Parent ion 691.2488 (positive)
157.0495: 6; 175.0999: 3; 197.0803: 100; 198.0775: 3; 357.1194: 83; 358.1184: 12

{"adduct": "[2M+Na]+", "formula": "C16H14N8O", "name": "3-[(4-phenyl-4H-1,2,4-triazol-3-yl)methyl]-1-{[1,2,4]triazolo[1,5-a]pyridin-2-yl}urea", "smiles": "c1ccc2nc(NC(=O)NCc3nncn3-c3ccccc3)nn2c1", "instrument": "Bruker timsTOF Pro 2", "collision_energy": "40 eV", "ccs": "269.0"}
